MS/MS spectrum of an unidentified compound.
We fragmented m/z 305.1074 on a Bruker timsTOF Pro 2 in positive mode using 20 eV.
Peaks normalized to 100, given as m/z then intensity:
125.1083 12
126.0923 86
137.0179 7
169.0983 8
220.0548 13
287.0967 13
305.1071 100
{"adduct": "[M+H]+", "formula": "C14H16N4O2S", "smiles": "CC(CN1CCCC1=O)NC(=O)c1nc2cccnc2s1", "name": "N-[1-(2-oxopyrrolidin-1-yl)propan-2-yl]-[1,3]thiazolo[5,4-b]pyridine-2-carboxamide"}
